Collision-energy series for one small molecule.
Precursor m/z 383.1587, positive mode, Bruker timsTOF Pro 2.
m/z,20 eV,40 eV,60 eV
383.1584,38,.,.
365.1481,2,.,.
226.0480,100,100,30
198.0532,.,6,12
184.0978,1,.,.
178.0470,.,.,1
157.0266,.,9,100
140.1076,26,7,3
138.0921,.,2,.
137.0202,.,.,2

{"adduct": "[M+H]+", "fragments": "226.0480 C11H7F3NO+, 198.0532 C10H7F3N+, 140.1076 C8H14NO+", "formula": "C19H21F3N2O3", "name": "3-{1-[1-methyl-5-(trifluoromethyl)-1H-indole-2-carbonyl]piperidin-2-yl}propanoic acid", "smiles": "Cn1c(C(=O)N2CCCCC2CCC(=O)O)cc2cc(C(F)(F)F)ccc21"}
